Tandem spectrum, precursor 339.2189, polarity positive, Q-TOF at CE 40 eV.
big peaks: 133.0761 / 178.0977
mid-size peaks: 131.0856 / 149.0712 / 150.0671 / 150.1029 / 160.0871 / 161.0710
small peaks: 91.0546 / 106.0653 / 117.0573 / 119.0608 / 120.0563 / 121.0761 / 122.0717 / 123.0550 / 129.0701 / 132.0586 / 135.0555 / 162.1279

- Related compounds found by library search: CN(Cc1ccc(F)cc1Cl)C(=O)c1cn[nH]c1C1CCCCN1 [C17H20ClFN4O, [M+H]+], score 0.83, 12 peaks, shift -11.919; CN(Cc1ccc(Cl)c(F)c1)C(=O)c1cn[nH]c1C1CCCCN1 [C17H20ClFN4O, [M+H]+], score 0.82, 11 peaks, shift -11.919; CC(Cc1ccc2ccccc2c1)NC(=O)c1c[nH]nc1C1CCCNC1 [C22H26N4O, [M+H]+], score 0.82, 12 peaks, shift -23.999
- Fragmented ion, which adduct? [M+H]+
- Assigned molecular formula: C20H26N4O
- Assign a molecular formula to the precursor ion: C20H27N4O+
- Seeing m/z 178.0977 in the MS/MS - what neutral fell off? C11H15N
- Which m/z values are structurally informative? 91.0546 = benzyl/tropylium
- What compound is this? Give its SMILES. CN(C(=O)c1c[nH]nc1C1CCCNC1)C1CC(c2ccccc2)C1
